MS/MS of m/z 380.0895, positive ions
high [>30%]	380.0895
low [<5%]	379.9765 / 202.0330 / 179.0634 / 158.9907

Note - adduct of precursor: [M+H]+
Give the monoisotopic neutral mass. 379.0824
Candidate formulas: C17H18FN3O2S2 (-0.6 ppm), C15H20F2NO4PS (+0.9 ppm), C10H18N7O5PS (-1.5 ppm), C14H19F2N3O3S2 (-3.6 ppm); 72 CHNOPSFCl formulas within 5 ppm
Formula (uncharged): C17H18FN3O2S2
Fragmentation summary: 202.0330 C8H9FNO2S+, 179.0634 C9H11N2S+
What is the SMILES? Cc1nn(CCNS(=O)(=O)c2ccccc2F)c(C)c1-c1cccs1
Instrument: Orbitrap ID-X
Which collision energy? 20% (normalized)
